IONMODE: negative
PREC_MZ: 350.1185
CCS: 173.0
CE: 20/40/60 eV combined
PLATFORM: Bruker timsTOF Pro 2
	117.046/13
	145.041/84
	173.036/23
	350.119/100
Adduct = [M-H]-
Candidate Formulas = C16H21N3O4S (+1.4 ppm), C12H21N3O9 (-5.7 ppm), C15H24F2NO2PS (+6.9 ppm), C10H21ClF3N5O3 (-7.8 ppm), C12H23ClN5O3P (+8.8 ppm); 74 CHNOPSFCl formulas within 10 ppm
Formula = C16H21N3O4S
Fragments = 173.036 C9H5N2O2-, 145.041 C8H5N2O-, 117.046 C7H5N2-
Smiles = CS(=O)(=O)CC1CCN(C(=O)Cn2c(=O)[nH]c3ccccc32)CC1
